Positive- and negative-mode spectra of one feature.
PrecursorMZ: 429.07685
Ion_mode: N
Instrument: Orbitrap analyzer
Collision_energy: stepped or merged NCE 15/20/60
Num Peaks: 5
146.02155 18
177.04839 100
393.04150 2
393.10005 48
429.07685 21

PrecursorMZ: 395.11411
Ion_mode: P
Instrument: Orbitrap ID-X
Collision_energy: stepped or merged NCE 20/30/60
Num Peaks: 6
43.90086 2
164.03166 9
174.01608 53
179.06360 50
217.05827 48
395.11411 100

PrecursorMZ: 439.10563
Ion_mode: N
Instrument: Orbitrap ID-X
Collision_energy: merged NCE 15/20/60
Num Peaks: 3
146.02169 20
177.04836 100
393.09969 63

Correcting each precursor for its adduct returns 394.1074 from 429.07685 as [M+Cl]-, 394.1068 from 395.11411 as [M+H]+, 394.1074 from 439.10563 as [M+HCOO]-.
FORMULA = C18H17F3N4OS
FRAGMENTS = from the [M+HCOO]- precursor, 393.09969 C18H16F3N4OS-; 146.02169 C6H3F3N-
SMILES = Cc1nn(CCNC(=O)c2ccc(C(F)(F)F)nc2)c(C)c1-c1ccsc1
